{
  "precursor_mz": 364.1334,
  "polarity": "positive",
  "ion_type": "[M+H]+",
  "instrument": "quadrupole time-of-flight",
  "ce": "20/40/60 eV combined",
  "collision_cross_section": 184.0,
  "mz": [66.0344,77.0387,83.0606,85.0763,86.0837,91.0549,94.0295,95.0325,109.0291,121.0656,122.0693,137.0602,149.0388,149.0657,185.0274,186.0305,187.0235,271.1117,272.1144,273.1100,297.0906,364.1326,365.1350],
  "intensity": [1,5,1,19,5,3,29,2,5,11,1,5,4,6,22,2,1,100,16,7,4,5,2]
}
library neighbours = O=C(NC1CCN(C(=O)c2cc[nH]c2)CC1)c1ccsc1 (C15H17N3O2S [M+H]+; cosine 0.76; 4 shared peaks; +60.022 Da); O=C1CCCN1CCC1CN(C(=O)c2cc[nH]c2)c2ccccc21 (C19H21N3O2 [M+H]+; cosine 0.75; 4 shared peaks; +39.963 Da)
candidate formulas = C10H21N9O2S2 (+0.4 ppm), C17H21N3O4S (+2.3 ppm), C12H28Cl2N3O3P (+4.4 ppm), C14H22F5NO2S (-8.3 ppm), C15H20F3N3O2S (+9.1 ppm); 94 CHNOPSFCl formulas within 10 ppm
formula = C17H21N3O4S
fragments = 271.1117 C12H19N2O3S+; 185.0274 C8H9O3S+; 121.0656 C8H9O+; 94.0295 C5H4NO+; 85.0763 C4H9N2+
smiles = CCOc1ccc(S(=O)(=O)N2CCN(C(=O)c3ccc[nH]3)CC2)cc1
